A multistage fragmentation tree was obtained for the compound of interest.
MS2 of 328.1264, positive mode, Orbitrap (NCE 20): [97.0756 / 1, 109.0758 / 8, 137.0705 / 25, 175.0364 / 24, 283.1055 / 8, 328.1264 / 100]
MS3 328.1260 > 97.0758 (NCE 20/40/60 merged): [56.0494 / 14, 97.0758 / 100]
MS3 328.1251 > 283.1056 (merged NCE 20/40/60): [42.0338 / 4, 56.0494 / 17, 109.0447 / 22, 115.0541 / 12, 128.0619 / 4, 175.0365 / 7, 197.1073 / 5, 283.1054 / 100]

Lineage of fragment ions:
C15H17F3N3O2+ -(C10H8F3NO2)-> C5H9N2+
C15H17F3N3O2+ -(CH3NO)-> C14H14F3N2O+
Q: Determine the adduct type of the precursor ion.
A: [M+H]+
Q: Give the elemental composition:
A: C15H16F3N3O2
Q: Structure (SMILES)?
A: Cc1cc(C)n(CC(=O)NCc2ccccc2OC(F)(F)F)n1
